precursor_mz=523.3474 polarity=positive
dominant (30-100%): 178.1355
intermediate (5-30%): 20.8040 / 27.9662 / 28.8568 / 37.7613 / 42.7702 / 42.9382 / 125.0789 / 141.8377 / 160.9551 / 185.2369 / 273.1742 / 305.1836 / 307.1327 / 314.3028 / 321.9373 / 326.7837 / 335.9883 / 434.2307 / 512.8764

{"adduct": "[2M+Na]+", "formula": "C13H22N4O", "groups": "amide, tertiary amine, pyrazole", "smiles": "CCCN1CCc2c(cnn2C)C1C(=O)N(C)C", "instrument": "Bruker timsTOF Pro 2", "collision_energy": "60 eV", "ccs": "214.3"}
